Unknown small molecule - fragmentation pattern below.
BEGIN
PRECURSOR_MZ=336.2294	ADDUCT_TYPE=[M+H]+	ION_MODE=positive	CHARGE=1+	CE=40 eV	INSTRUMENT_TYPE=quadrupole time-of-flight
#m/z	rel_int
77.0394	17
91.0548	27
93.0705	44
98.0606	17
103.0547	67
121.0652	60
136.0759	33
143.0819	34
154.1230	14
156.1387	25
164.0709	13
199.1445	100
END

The [M+H]+ assignment implies a neutral mass of 336.2294 - 1.0073 = 335.2221 Da.
Formula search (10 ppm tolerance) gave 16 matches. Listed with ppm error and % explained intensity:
C18H29N3O3 +3.7 ppm, 100%
C11H26FN9O2 +8.3 ppm, 56%
C23H29NO -8.3 ppm, 67%
A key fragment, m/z 199.1445, matches C10H19N2O2+ derived from C18H29N3O3 and has no counterpart in C23H29NO.
Scoring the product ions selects C18H29N3O3 (mass error +3.7 ppm, RDBE 6).
The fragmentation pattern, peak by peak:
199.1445 C10H19N2O2+, loss of C8H11NO
143.0819 C6H11N2O2+, loss of C12H19NO
121.0652 C8H9O+, loss of C10H21N3O2
103.0547 C8H7+, loss of C10H23N3O3
93.0705 C7H9+, loss of C11H21N3O3
Output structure CC(C)CN1CCOC(CNC(=O)N2CCCC2c2ccco2)C1, formula C18H29N3O3.
